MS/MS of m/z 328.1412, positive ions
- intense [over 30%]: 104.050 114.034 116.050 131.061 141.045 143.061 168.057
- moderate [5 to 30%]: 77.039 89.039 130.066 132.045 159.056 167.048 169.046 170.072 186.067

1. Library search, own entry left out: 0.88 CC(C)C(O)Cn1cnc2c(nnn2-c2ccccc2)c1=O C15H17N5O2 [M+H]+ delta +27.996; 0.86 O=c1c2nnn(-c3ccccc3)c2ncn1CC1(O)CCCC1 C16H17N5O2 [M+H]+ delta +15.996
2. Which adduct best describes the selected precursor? [M+H]+
3. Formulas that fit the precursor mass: C16H17N5O3 (+2.4 ppm), C15H22ClN3O3 (-3.2 ppm), C9H22N5O6P (+9.6 ppm); 42 CHNOPSFCl formulas within 10 ppm
4. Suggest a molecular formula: C16H17N5O3
5. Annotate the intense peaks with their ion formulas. 77.039 C6H5+
6. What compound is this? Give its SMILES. n1cn(CCOC2CCOC2)c(=O)c2nnn(-c3ccccc3)c12
7. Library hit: 6-[2-(oxolan-3-yloxy)ethyl]-3-phenyl-3H,6H,7H-[1,2,3]triazolo[4,5-d]pyrimidin-7-one
8. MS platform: Bruker timsTOF Pro 2
9. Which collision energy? 60 eV
10. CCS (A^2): 170.2
